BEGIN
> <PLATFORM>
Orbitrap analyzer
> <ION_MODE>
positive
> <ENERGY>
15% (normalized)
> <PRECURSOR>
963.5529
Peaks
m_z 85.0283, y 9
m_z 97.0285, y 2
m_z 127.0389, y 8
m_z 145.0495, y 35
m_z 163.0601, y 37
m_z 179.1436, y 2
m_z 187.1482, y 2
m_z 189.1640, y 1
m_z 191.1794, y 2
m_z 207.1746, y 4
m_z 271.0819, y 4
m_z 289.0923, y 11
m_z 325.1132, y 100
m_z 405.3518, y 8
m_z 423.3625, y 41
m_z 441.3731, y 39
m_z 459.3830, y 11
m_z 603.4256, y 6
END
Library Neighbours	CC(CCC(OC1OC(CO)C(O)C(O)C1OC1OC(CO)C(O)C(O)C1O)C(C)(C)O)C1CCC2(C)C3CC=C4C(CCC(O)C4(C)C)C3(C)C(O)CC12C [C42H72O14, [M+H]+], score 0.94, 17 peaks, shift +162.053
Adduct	[M+H]+
Neutral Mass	962.5450
Formula	C48H82O19
Fragments	459.3830 C30H51O3+; 441.3731 C30H49O2+; 423.3625 C30H47O+; 163.0601 C6H11O5+; 145.0495 C6H9O4+
Smiles	CC(CCC(OC1OC(COC2OC(CO)C(O)C(O)C2O)C(O)C(O)C1OC1OC(CO)C(O)C(O)C1O)C(C)(C)O)C1CCC2(C)C3CC=C4C(CCC(O)C4(C)C)C3(C)C(O)CC12C
Name	Mogroside III A1
